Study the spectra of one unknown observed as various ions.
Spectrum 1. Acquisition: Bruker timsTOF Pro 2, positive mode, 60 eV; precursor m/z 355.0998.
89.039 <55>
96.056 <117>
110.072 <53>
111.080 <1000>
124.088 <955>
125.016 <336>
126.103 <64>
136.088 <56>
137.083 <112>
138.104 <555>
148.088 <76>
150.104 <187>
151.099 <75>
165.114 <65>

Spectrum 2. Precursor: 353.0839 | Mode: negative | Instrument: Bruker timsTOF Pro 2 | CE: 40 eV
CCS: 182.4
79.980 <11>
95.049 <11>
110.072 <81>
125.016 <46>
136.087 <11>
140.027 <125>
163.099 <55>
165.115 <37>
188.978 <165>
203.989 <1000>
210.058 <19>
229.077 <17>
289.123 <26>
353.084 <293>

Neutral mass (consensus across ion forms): 354.0925 from 355.0998 as [M+H]+; 354.0912 from 353.0839 as [M-H]-
Assigned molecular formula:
C15H19ClN4O2S
Peak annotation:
from the [M+H]+ precursor, 138.104 C7H12N3+; 137.083 C6H9N4+; 125.016 C7H6Cl+; 124.088 C6H10N3+; 96.056 C4H6N3+
Any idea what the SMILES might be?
CCc1nc2n(n1)CC(NS(=O)(=O)c1cccc(Cl)c1C)CC2
